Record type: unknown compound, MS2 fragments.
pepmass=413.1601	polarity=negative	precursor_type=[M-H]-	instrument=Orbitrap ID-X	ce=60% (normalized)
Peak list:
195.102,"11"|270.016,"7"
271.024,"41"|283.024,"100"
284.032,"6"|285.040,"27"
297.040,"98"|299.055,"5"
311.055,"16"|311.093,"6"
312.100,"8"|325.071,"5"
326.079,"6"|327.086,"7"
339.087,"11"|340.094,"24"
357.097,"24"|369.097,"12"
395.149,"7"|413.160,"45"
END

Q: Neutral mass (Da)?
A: 414.1679
Q: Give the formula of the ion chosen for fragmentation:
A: C23H25O7-
Q: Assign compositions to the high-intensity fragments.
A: 297.040 C16H9O6-, 283.024 C15H7O6-, 271.024 C14H7O6-
Q: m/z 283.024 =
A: C15H7O6-
Q: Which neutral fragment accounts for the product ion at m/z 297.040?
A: C7H16O
Q: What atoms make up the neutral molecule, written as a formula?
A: C23H26O7
Q: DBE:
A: 11
Q: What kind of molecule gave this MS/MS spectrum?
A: Benzopyrans
Q: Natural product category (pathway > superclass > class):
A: Shikimates and Phenylpropanoids; Xanthones
Q: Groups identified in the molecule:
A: phenol; alcohol; benzene ring; prenyl
Q: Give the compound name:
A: Garcinone C
Q: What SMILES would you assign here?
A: CC(C)=CCc1c(O)cc2oc3cc(O)c(O)c(CCC(C)(C)O)c3c(=O)c2c1O
